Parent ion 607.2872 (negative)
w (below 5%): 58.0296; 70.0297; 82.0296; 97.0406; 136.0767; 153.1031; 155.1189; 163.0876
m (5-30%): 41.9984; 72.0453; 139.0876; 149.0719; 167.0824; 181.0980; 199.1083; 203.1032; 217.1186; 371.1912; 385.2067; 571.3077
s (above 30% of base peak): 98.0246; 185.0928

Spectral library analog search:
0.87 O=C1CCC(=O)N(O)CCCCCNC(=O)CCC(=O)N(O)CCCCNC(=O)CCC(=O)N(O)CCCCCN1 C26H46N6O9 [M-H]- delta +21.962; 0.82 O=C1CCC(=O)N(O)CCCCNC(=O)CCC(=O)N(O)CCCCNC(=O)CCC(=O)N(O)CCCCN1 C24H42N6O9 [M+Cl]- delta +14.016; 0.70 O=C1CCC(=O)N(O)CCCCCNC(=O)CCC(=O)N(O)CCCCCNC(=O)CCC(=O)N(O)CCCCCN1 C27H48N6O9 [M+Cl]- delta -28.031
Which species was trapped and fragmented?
[M+Cl]-
Which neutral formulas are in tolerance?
C26H40N10O5 (-0.9 ppm), C25H44N6O9 (+1.4 ppm), C24H51ClFN6O2PS (-4.6 ppm), C29H41F5N4O2 (+4.9 ppm); 141 CHNOPSFCl formulas within 5 ppm
What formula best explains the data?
C25H44N6O9
Can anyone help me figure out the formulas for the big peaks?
571.3077 C25H43N6O9-, 41.9984 CNO-
What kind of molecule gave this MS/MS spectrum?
Phenylpropanoids and polyketides / Macrolactams
Biosynthetic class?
Amino acids and Peptides; Oligopeptides; Cyclic peptides
Substructures:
lactam
Elucidated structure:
O=C1CCC(=O)N(O)CCCCCNC(=O)CCC(=O)N(O)CCCCNC(=O)CCC(=O)N(O)CCCCN1
What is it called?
Desferrioxamine X1
MS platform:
Orbitrap ID-X, MSn scans merged into one pseudo-MS2
Collision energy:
NCE 20/30/40/60 merged
